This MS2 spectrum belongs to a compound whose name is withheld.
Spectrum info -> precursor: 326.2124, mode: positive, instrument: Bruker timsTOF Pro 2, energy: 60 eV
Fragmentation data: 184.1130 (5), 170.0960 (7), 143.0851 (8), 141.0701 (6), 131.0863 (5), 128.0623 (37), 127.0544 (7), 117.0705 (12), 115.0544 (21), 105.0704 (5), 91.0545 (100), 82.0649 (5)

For [M+H]+ the neutral molecule weighs 326.2124 - 1.0073 = 325.2051.
Exam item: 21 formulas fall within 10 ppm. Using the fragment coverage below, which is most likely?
C14H27N7S +0.8 ppm, 88%
C21H27NO2 +2.9 ppm, 100%
C14H24FN7O +7.6 ppm, 91%
C16H25F2N5 -8.2 ppm, 88%
Fragment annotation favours C21H27NO2, with a +2.9 ppm error and RDBE of 9.
Consistent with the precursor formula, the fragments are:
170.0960 C12H12N+, loss of C9H16O2
143.0851 C11H11+, loss of C10H17NO2
141.0701 C11H9+, loss of C10H19NO2
128.0623 C10H8+, loss of C11H20NO2
127.0544 C10H7+, loss of C11H21NO2
117.0705 C9H9+, loss of C12H19NO2
115.0544 C9H7+, loss of C12H21NO2
105.0704 C8H9+, loss of C13H19NO2
91.0545 C7H7+, loss of C14H21NO2; benzyl/tropylium
Confirmed: OCc1ccccc1C1CCN(CC(O)Cc2ccccc2)CC1 (C21H27NO2).
